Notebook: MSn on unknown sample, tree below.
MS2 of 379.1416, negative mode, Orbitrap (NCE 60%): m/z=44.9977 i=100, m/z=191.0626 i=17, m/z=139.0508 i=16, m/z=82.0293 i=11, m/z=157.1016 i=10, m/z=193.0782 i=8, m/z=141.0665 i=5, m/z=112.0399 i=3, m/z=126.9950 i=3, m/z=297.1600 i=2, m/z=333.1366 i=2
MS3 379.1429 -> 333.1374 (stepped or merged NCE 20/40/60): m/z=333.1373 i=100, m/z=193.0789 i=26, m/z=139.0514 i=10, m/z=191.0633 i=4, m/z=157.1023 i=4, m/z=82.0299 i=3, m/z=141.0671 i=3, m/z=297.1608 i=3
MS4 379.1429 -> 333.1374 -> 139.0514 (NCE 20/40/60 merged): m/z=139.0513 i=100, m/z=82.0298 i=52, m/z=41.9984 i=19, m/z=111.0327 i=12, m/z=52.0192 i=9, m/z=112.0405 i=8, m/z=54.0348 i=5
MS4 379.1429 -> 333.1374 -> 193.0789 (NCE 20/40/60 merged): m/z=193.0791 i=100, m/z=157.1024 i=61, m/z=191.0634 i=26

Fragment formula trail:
C19H24ClN2O4- -(CH2O2)-> C18H22ClN2O2- -(C12H15Cl)-> C6H7N2O2-
C19H24ClN2O4- -(CH2O2)-> C18H22ClN2O2- -(C6H8N2O2)-> C12H14Cl-
ADDUCT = [M+HCOO]-
FORMULA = C18H23ClN2O2
SMILES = C1(=O)CCC(C(=O)NCC2(c3ccc(Cl)cc3)CCCCC2)N1
